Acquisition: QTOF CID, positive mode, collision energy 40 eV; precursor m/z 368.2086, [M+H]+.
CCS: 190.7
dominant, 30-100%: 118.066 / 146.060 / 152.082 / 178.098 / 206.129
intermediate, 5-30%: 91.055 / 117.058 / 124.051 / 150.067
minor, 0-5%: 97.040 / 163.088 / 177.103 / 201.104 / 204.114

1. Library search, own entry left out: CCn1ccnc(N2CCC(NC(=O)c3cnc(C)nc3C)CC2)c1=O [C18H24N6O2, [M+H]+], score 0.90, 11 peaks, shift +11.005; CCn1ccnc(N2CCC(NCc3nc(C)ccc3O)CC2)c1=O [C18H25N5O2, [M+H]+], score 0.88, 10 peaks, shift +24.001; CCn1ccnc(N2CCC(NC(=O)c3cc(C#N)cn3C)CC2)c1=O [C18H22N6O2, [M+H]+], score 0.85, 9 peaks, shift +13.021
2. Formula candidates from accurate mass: C14H31Cl2N7 (-1.3 ppm), C20H25N5O2 (+1.4 ppm), C16H30FNO7 (+1.9 ppm), C15H25F4N5O (+4.9 ppm), C17H26F5N3 (-9.2 ppm); 35 CHNOPSFCl formulas within 10 ppm
3. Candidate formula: C20H25N5O2
4. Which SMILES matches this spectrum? CCn1ccnc(N2CCC(NC(=O)c3cccnc3C3CC3)CC2)c1=O
